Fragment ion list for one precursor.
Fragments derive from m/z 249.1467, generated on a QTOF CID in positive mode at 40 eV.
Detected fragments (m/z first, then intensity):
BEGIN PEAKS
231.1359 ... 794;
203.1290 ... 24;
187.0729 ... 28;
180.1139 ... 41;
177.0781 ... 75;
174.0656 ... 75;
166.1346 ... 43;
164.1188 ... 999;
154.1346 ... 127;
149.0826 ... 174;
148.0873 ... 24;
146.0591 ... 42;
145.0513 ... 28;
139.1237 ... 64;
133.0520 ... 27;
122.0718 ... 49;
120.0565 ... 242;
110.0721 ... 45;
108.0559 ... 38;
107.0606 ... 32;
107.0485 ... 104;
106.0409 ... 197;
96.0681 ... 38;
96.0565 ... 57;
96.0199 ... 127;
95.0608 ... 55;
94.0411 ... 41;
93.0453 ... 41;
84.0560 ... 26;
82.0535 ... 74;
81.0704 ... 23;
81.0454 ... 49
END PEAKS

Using [M+H]+, the arithmetic 249.1467 - 1.0073 gives 248.1394 Da for M.
Accurate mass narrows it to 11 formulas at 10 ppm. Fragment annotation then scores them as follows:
C8H17FN6O2 -1.1 ppm, 48%
C11H16N6O +3.5 ppm, 99%
C6H16F4N6 +8.7 ppm, 33%
On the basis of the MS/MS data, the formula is C11H16N6O (+3.5 ppm; 7 rings and double bonds).
Major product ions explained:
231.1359 C11H15N6+, loss of water (H2O)
164.1188 C9H14N3+, loss of C2H3N3O
154.1346 C8H16N3+, loss of C3HN3O
120.0565 C6H6N3+, loss of C5H11N3O
106.0409 C5H4N3+, loss of C6H13N3O
Fragment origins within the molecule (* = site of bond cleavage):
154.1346 *Nc1cc(CCC(C)C)n[nH]1
106.0409 *CCc1cc(N*)[nH]n1
The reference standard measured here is N-[3-(3-methylbutyl)-1H-pyrazol-5-yl]-1H-1,2,3-triazole-4-carboxamide, C11H16N6O, c1c(CCC(C)C)n[nH]c1NC(=O)c1c[nH]nn1.
